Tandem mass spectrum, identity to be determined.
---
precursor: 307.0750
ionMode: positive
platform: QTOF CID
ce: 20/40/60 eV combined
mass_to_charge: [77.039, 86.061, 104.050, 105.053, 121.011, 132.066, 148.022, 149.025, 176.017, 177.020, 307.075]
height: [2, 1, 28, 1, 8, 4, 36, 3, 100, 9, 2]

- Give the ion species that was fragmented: [M+H]+
- What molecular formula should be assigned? C14H14N2O4S
- SMILES: O=C(O)C1CN(C(=O)c2sccc2-n2cccc2)CCO1
